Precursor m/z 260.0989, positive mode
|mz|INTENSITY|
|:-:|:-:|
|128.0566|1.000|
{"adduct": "[M+H]+", "neutral_mass": "259.0917", "candidate_formulas": "C8H13N5O5 (-0.2 ppm), C9H17N5S2 (-3.5 ppm), C10H20Cl2FNO (+4.0 ppm), C9H20ClFNO2P (+4.6 ppm), C7H17NO9 (+5.0 ppm); 10 CHNOPSFCl formulas within 5 ppm", "formula": "C8H13N5O5", "rdbe": "5", "groups": "alcohol", "smiles": "Nc1nc(N)n(C2OC(CO)C(O)C2O)c(=O)n1", "name": "6-Amino-5-azacytidine", "instrument": "Orbitrap ID-X", "collision_energy": "15% (normalized)"}
